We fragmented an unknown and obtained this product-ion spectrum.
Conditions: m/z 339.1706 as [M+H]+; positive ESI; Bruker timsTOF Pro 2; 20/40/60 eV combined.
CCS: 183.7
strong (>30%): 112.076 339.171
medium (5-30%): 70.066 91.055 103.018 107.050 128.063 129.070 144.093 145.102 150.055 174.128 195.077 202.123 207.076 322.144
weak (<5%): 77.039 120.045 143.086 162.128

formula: C20H22N2O3
groups: amide; benzene ring; pyrrolidine
smiles: NC(=O)c1ccc(OCC(=O)N2CCCC2Cc2ccccc2)cc1
